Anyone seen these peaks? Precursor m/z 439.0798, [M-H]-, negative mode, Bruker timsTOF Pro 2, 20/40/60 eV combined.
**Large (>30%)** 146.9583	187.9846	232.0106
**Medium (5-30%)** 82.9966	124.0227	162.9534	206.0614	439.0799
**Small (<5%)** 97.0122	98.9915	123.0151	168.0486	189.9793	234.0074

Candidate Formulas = C22H20N2O4S2 (+1.4 ppm), C25H11F3N4O (-3.2 ppm), C19H19ClF2N4O2S (-3.3 ppm), C13H23F2O12P (-5.6 ppm), C14H27F2O7PS2 (-7.5 ppm); 333 CHNOPSFCl formulas within 10 ppm
Formula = C22H20N2O4S2
Fragments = 232.0106 C8H10NO3S2-; 206.0614 C14H8NO-; 187.9846 C6H6NO2S2-; 146.9583 C4H3O2S2-; 82.9966 C4H3S-
Smiles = O=C(Nc1ccc2c(c1)Cc1ccccc1-2)c1sccc1S(=O)(=O)N1CCOCC1
